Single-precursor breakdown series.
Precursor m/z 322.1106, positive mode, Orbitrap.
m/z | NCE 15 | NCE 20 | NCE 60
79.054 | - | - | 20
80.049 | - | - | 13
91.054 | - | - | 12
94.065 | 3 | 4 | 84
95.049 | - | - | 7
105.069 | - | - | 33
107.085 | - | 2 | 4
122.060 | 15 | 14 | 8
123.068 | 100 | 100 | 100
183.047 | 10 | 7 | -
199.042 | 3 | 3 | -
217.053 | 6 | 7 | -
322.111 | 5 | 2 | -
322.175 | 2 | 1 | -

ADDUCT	[M+H-H2O]+
FORMULA	C16H21NO5S
SMILES	C(NS(=O)(=O)c1cc(C)c(C)cc1OC)C(C)(O)c1ccco1
